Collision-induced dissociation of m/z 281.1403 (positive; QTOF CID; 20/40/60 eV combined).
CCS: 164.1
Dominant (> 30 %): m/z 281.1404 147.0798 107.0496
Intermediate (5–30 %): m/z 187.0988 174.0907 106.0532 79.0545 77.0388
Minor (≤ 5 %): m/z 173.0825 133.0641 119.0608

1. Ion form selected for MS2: [M+H]+
2. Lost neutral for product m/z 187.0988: C6H6O
3. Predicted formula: C16H16N4O
4. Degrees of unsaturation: 11
5. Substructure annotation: phenol, aniline nitrogen, benzene ring
6. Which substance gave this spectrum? 3-({[3-(5-methyl-1H-1,2,4-triazol-3-yl)phenyl]amino}methyl)phenol
7. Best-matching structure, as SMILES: c1ccc(CNc2cccc(-c3n[nH]c(C)n3)c2)cc1O
